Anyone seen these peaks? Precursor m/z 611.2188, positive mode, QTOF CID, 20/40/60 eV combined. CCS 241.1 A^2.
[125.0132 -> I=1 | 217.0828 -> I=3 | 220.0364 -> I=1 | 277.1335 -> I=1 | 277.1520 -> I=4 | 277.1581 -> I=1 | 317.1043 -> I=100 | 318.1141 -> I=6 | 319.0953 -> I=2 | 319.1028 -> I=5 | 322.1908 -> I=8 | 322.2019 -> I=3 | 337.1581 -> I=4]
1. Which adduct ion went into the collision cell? [2M+Na]+
2. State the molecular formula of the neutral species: C13H18N4O2S
3. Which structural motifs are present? sulfonamide; benzene ring
4. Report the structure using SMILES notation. CCn1cnnc1CNS(=O)(=O)c1cc(C)ccc1C
